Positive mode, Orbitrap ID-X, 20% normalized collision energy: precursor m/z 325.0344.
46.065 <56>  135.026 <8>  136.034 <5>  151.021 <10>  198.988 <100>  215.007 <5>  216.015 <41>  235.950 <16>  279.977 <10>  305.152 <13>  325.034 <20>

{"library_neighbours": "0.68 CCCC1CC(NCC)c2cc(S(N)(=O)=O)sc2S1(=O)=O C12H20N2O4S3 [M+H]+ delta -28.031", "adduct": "[M+H]+", "formula": "C10H16N2O4S3", "precursor_ion": "C10H17N2O4S3+", "fragments": "216.015 C8H10NO2S2+; 198.988 C8H7O2S2+; 46.065 C2H8N+", "rdbe": "4", "class": "2,3,5-trisubstituted thiophenes", "smiles": "CCNC1CC(C)S(=O)(=O)c2sc(S(N)(=O)=O)cc21", "name": "dorzolamide"}
